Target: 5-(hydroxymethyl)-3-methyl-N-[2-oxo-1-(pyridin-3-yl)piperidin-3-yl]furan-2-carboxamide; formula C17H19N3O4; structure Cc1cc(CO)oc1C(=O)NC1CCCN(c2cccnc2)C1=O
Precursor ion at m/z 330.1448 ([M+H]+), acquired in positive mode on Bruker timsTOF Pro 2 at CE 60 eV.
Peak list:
147.092 | 100
139.039 | 91
83.050 | 43
78.034 | 42
105.045 | 38
107.061 | 32
121.040 | 25
79.042 | 18
145.077 | 17
132.068 | 17
123.045 | 16
94.053 | 13
Ion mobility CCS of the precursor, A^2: 185.9
